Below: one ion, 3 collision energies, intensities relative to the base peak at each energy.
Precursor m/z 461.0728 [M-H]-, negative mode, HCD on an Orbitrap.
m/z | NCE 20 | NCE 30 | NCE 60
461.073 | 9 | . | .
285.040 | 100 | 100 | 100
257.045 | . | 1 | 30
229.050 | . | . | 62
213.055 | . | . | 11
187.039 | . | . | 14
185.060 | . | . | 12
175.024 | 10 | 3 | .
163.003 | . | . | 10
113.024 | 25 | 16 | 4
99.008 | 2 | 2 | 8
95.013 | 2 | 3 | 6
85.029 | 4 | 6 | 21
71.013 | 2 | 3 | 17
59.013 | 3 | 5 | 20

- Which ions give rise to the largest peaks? 285.040 C15H9O6-; 257.045 C14H9O5-; 175.024 C6H7O6-; 113.024 C5H5O3-; 85.029 C4H5O2-; 71.013 C3H3O2-; 59.013 C2H3O2-
- Which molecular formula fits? C21H18O12
- Enter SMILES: O=C(O)C1OC(Oc2c(-c3ccc(O)cc3)oc3cc(O)cc(O)c3c2=O)C(O)C(O)C1O
- Compound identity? Kaempferol 3-O-glucuronide
